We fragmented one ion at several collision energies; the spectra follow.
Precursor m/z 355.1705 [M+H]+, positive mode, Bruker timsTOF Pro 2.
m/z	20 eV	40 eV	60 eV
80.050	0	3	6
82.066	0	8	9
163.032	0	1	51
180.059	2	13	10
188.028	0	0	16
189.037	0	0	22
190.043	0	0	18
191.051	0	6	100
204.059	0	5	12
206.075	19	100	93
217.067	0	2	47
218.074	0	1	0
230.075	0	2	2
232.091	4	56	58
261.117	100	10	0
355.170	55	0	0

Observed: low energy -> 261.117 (C13H17N4S+) base peak; high energy -> 191.051 (C9H9N3S+) base peak.
Question: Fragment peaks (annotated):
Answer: 261.117 C13H17N4S+, 232.091 C12H14N3S+, 217.067 C11H11N3S+, 206.075 C10H12N3S+, 204.059 C10H10N3S+, 191.051 C9H9N3S+, 190.043 C9H8N3S+, 189.037 C9H7N3S+
Question: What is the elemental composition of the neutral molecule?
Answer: C18H22N6S
Question: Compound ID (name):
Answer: 2-[2-(4-{6-ethylthieno[2,3-d]pyrimidin-4-yl}piperazin-1-yl)ethyl]pyrazine
Question: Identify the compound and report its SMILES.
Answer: CCc1cc2c(N3CCN(CCc4cnccn4)CC3)ncnc2s1
